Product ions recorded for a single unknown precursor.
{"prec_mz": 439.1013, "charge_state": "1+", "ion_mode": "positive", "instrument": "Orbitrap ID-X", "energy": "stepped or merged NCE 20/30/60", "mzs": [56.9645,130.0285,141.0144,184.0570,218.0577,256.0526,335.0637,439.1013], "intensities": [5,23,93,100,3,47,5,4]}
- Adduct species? [M+H]+
- Note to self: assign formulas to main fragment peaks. 256.0526 C15H11ClNO+, 184.0570 C9H8F2NO+, 141.0144 C7H3F2O+, 130.0285 C8H4NO+
- Molecular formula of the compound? C24H17ClF2N2O2
- Which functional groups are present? amide, lactam, benzene ring, aryl fluoride, aryl chloride
- Identify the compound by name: (R)-VU 6008667
- Structure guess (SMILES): Cc1cc(C23c4ccccc4C(=O)N2CCN3C(=O)c2ccc(F)c(F)c2)ccc1Cl
